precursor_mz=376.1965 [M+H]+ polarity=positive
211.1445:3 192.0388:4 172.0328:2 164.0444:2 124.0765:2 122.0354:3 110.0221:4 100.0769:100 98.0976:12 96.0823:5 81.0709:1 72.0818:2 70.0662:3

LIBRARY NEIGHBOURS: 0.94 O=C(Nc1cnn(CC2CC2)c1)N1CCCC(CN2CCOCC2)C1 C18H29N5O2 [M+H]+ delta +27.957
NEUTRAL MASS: 375.1882
FORMULA: C16H24F3N5O2
PRECURSOR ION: C16H25F3N5O2+
FRAGMENTS: 100.0769 C5H10NO+; 98.0976 C6H12N+; 96.0823 C6H10N+
DIAGNOSTIC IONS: 100.0769 = methylene-morpholinium
GROUPS: tertiary amine; urea; piperidine; morpholine; pyrazole; trifluoromethyl
SMILES: O=C(Nc1cnn(CC(F)(F)F)c1)N1CCCC(CN2CCOCC2)C1
NAME: (3S)-3-[(morpholin-4-yl)methyl]-N-[1-(2,2,2-trifluoroethyl)-1H-pyrazol-4-yl]piperidine-1-carboxamide
INSTRUMENT: Bruker timsTOF Pro 2
COLLISION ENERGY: 60 eV
CCS: 182.4
